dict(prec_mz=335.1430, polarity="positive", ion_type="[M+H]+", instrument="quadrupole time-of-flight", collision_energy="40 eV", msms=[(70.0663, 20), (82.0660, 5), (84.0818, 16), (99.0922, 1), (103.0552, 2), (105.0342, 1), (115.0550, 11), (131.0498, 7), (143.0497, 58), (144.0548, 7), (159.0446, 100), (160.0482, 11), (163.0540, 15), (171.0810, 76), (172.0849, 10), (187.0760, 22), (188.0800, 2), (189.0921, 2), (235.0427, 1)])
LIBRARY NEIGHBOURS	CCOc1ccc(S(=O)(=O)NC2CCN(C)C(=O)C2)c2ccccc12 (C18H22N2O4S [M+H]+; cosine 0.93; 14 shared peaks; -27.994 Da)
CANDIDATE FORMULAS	C7H18ClF3N10 (+0.2 ppm), C17H22N2O3S (+1.8 ppm), C12H26ClF2N2O2P (-9.4 ppm); 63 CHNOPSFCl formulas within 10 ppm
FORMULA	C17H22N2O3S
FRAGMENTS	171.0810 C12H11O+; 143.0497 C10H7O+; 115.0550 C9H7+; 84.0818 C5H10N+; 82.0660 C5H8N+; 70.0663 C4H8N+
SMILES	CCOc1ccc(S(=O)(=O)NCC2CCCN2)c2ccccc12
